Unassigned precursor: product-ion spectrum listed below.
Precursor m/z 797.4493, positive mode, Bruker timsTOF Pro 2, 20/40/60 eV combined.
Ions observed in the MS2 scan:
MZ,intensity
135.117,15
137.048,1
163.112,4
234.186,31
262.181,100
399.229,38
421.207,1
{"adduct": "[2M+H]+", "formula": "C23H30N2O4", "smiles": "CC(C)C(NC(=O)C12CC3CC(CC(C3)C1)C2)C(=O)Nc1ccc2c(c1)OCO2"}
